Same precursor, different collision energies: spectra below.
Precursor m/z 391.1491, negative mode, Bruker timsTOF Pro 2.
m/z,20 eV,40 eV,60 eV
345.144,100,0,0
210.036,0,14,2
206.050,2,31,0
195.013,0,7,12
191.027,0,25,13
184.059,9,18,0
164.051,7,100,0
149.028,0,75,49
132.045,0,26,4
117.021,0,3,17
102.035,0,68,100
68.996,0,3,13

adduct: [M+HCOO]-
formula: C16H21F3N2O3
smiles: COc1ccc(C(NC(=O)NC2(C)CCOCC2)C(F)(F)F)cc1
name: 1-(4-methyloxan-4-yl)-3-[2,2,2-trifluoro-1-(4-methoxyphenyl)ethyl]urea
